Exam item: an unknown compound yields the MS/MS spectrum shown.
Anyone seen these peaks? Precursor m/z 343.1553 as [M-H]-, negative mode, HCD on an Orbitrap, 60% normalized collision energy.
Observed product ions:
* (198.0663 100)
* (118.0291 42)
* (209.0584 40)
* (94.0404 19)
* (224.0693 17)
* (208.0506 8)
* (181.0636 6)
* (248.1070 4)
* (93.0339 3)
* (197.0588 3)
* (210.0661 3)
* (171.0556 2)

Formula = C21H20N4O
Groups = phenol; aniline nitrogen; benzene ring; imidazole
Smiles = CCc1cccc(C)c1Nc1c(-c2ccccc2O)nc2cnccn12
